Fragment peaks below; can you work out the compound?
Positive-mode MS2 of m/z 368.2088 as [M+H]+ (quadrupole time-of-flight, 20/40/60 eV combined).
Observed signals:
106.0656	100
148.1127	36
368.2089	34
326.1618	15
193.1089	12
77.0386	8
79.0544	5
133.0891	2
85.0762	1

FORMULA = C20H25N5O2
SMILES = Cc1nc(C#N)c(N2CCN(C(=O)CN(c3ccccc3)C(C)C)CC2)o1
